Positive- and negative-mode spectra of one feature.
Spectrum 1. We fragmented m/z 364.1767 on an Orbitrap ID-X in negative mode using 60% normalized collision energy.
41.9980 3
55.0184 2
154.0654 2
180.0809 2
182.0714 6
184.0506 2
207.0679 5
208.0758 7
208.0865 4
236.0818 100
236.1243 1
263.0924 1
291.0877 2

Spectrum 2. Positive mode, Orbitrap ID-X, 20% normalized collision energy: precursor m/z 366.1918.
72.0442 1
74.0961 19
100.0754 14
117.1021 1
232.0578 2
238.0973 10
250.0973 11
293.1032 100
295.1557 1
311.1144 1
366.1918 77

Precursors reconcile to 365.1840 from 364.1767 as [M-H]-; 365.1845 from 366.1918 as [M+H]+.
FORMULA: C20H23N5O2
FRAGMENTS: from the [M+H]+ precursor, 293.1032 C16H13N4O2+, 250.0973 C15H12N3O+, 238.0973 C14H12N3O+, 100.0754 C5H10NO+, 74.0961 C4H12N+
SMILES: CCN(CC)C(=O)N1CCc2nc3cc(-c4ccccc4)[nH]n3c(=O)c2C1
